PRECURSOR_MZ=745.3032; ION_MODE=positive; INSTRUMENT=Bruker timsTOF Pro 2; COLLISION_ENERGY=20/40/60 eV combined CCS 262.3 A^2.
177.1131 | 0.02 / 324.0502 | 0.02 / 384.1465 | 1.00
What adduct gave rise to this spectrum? [2M+Na]+
Top-ranked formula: C17H23N5O2S
Double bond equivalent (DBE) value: 9
SMILES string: COCc1nc(C)cc(N2CCC(NC(C)=O)(c3nc(C)cs3)C2)n1
